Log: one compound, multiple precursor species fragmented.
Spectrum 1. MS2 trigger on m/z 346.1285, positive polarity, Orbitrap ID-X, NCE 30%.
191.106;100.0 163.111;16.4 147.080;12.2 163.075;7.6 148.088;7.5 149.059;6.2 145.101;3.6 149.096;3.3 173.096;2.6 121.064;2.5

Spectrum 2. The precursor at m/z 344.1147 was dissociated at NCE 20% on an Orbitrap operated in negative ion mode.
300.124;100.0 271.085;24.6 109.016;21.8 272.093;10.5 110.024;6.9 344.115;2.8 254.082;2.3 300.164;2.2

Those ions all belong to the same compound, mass 345.1212 from 346.1285 as [M+H]+; 345.1220 from 344.1147 as [M-H]-.
Formula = C18H19NO6
Fragments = from the [M-H]- precursor, 300.124 C17H18NO4-, 272.093 C15H14NO4-, 271.085 C15H13NO4-, 110.024 C5H4NO2-, 109.016 C5H3NO2-
Smiles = CCOc1cc2c(cc1CNC(=O)c1ccc(C(=O)O)o1)OC(C)C2
